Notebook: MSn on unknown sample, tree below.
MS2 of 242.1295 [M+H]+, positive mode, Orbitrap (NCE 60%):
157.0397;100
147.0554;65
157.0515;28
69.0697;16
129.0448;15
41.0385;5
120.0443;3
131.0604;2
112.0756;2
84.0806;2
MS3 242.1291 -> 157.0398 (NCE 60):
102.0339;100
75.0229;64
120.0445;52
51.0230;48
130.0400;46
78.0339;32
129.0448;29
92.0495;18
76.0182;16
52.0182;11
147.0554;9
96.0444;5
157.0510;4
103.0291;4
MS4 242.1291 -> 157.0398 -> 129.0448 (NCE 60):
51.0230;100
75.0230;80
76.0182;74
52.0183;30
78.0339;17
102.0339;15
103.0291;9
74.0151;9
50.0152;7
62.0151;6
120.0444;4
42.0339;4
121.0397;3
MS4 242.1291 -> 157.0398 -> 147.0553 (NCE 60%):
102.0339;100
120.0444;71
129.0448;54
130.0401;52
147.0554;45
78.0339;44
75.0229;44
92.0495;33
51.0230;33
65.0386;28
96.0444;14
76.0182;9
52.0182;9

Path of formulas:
C14H16N3O+ -(C5H11N)-> C9H5N2O+ -(CO)-> C8H5N2+
formula: C14H15N3O
class: Piperidines / N-acylpiperidines
smiles: O=C(c1ccc2nccnc2c1)N1CCCCC1
name: Ampalex
